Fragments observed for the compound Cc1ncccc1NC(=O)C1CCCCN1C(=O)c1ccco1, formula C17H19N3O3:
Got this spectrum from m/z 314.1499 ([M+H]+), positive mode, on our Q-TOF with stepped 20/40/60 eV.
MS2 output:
SMALL PEAKS (≤ 5 %) | 107.061
MID-SIZE PEAKS (5–30 %) | 109.077 / 314.151 / 203.082 / 135.056
BIG PEAKS (> 30 %) | 178.087 / 95.014 / 206.082
Ion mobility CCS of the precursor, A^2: 175.3
